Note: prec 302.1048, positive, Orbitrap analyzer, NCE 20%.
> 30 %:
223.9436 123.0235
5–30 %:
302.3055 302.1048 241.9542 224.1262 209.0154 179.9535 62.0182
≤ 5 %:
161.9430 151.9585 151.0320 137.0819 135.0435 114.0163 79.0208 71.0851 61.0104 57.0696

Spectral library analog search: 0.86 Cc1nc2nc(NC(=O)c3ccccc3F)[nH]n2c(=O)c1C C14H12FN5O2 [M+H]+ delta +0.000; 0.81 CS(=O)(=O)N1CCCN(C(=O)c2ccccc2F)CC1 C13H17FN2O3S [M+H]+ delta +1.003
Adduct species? [M+H]+
Elemental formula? C14H12FN5O2
